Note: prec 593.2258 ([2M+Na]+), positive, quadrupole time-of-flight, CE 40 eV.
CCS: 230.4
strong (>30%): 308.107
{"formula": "C14H17F2NO3"}
